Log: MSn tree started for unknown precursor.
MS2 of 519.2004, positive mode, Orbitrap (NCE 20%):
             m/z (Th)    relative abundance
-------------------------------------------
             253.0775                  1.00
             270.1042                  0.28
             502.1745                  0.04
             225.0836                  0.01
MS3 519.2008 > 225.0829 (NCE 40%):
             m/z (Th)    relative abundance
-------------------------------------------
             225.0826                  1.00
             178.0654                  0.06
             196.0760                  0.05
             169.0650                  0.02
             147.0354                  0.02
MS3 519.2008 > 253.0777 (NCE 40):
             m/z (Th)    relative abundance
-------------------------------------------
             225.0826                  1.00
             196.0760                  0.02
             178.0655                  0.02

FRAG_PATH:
C26H27F4N4O3+ -(C15H16F2N2O2)-> C11H11F2N2O+
C26H27F4N4O3+ -(C11H17F3N2O2)-> C15H10FN2O+
adduct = [M+H]+
formula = C26H26F4N4O3
smiles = NC(=O)C(CC1CC1)C(CCC(F)(F)F)C(=O)NC1N=C(c2ccccc2)c2cccc(F)c2NC1=O
